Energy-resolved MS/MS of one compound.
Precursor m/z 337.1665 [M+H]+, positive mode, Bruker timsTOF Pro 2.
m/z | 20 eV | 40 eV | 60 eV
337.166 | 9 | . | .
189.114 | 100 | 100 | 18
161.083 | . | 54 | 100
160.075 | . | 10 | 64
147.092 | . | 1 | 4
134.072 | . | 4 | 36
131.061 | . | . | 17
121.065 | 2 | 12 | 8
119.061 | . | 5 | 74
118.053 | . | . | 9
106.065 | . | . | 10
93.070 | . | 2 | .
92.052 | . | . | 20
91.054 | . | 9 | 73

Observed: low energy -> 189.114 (C10H13N4+) base peak; high energy -> 161.083 (C8H9N4+) base peak.
FRAGMENTS	189.114 C10H13N4+, 161.083 C8H9N4+, 121.065 C8H9O+, 106.065 C7H8N+, 92.052 C6H6N+, 91.054 C7H7+
FORMULA	C19H20N4O2
SMILES	CCn1cnnc1-c1ccccc1NC(=O)Cc1ccccc1OC
